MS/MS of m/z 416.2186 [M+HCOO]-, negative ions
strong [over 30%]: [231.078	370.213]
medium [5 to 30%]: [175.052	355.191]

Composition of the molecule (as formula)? C21H29N3O3. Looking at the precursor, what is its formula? C22H30N3O5-. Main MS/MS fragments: 370.213 C21H28N3O3-; 231.078 C12H11N2O3-; 175.052 C9H7N2O2-. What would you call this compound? 1-cyclopropyl-N-[4-methoxy-3-(2-oxopiperidin-1-yl)phenyl]piperidine-4-carboxamide. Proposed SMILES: COc1ccc(NC(=O)C2CCN(C3CC3)CC2)cc1N1CCCCC1=O. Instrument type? Bruker timsTOF Pro 2. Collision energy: stepped 20/40/60 eV. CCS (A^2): 226.7.
